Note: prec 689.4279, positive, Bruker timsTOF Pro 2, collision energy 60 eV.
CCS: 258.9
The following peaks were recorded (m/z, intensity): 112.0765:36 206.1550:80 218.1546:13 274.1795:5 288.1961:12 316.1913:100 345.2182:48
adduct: [2M+H]+
formula: C20H28N2O3
fragments: 345.2182 C20H29N2O3+; 316.1913 C19H26NO3+; 288.1961 C18H26NO2+; 274.1795 C17H24NO2+; 218.1546 C14H20NO+; 206.1550 C13H20NO+; 112.0765 C6H10NO+
smiles: CC1(C(=O)N2CCC(OCCCc3ccccc3)C2)CCC(=O)NC1
